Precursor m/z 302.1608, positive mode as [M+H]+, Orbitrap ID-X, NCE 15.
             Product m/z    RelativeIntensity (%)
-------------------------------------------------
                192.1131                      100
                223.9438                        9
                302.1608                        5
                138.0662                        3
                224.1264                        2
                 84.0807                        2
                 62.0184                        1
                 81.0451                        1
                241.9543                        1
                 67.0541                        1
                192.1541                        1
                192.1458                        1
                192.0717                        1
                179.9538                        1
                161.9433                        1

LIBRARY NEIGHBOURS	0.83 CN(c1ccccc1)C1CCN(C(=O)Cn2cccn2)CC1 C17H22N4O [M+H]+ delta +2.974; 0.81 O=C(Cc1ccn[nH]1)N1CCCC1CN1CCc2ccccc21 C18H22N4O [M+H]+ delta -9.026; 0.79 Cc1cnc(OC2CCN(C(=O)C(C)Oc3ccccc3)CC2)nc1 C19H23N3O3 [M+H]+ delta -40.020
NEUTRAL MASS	301.1539
FORMULA	C15H19N5O2
SMILES	Cc1ccc(OC2CCCN(C(=O)Cn3cccn3)C2)nn1
